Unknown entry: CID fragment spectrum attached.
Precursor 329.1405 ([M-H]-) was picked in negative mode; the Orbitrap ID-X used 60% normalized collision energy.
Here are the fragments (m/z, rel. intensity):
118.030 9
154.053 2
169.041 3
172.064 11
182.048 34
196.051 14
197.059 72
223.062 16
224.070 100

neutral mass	330.1481
formula	C20H18N4O
rdbe	14
class	Pyrroles / Substituted pyrroles
groups	phenol, aniline nitrogen, benzene ring, pyrimidine
smiles	CC(Nc1ncnc2[nH]c(-c3ccc(O)cc3)cc12)c1ccccc1
